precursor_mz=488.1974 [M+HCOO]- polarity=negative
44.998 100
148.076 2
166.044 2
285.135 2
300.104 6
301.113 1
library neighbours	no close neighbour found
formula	C22H29N5O3S
precursor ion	C23H30N5O5S-
smiles	COc1cccc(N2CCN(c3cc(SCC(=O)NCC4CCCO4)ncn3)CC2)c1
name	2-({6-[4-(3-METHOXYPHENYL)PIPERAZIN-1-YL]PYRIMIDIN-4-YL}SULFANYL)-N-[(OXOLAN-2-YL)METHYL]ACETAMIDE
instrument	Orbitrap ID-X
collision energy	60% (normalized)
